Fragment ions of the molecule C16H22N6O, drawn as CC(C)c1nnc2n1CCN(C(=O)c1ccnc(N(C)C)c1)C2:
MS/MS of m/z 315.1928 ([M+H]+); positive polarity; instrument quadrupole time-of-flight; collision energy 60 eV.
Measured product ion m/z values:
[78.034  5 (C5H4N+) | 79.042  20 (C5H5N+) | 80.049  8 (C5H6N+) | 93.058  4 | 94.065  100 | 107.061  2 (C6H7N2+) | 121.076  13 (C7H9N2+) | 165.115  2 (C8H13N4+)]
CCS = 182.7
